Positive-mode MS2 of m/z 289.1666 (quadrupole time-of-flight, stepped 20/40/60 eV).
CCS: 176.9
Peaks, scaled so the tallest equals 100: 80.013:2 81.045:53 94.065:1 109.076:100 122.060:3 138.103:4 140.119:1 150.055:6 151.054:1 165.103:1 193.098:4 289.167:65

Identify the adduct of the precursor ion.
[M+H]+
Parent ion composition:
C15H21N4O2+
Formula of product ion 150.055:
C8H8NO2+
Fragment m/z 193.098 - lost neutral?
C5H8N2
Anyone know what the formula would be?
C15H20N4O2
What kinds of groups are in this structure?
amide, pyrazole
Can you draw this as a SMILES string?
CCn1cc(CN(C)C(=O)c2onc3c2CCCC3)cn1
